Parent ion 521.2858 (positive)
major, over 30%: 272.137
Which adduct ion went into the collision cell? [2M+Na]+. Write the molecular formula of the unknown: C13H19N3O2. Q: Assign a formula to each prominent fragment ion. 272.137 C13H19N3NaO2+. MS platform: Bruker timsTOF Pro 2. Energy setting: 20 eV. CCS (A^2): 231.0.
